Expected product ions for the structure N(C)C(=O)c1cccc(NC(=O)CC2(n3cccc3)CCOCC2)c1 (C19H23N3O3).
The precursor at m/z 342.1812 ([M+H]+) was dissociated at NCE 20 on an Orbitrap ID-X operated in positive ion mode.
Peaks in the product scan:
m/e	I (%)
81.0697	30
150.0913	50
151.0865	100
177.0660	28
192.1020	31
245.1287	49
257.1285	52
275.1393	53
